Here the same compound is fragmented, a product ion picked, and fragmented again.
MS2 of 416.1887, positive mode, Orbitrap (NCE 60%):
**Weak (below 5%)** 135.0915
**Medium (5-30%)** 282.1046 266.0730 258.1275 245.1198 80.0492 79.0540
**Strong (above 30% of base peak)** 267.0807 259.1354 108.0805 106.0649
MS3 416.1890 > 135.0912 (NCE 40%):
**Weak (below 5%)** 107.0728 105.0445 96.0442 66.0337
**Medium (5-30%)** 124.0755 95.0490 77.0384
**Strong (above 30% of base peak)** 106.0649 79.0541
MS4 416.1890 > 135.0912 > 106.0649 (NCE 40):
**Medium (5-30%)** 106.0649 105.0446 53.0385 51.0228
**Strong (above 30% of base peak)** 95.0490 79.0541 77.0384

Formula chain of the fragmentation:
C26H27ClN3+ -(C18H16ClN)-> C8H11N2+ -(CH3N)-> C7H8N+
Question: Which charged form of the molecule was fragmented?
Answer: [M+H]+
Question: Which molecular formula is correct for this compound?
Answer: C26H26ClN3
Question: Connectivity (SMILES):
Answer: Cc1cncc(CN2CCC(=C3c4ccc(Cl)cc4CCc4cccnc43)CC2)c1
Question: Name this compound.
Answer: Rupatadine
